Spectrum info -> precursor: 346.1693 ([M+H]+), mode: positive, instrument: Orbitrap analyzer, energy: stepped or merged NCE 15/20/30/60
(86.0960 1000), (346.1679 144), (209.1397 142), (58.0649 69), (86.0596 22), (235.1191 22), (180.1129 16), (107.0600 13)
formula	C17H23N5OS
fragments	86.0960 C5H12N+; 58.0649 C3H8N+
smiles	CCC(Oc1ccccc1)c1nn2c(CN(CC)CC)nnc2s1
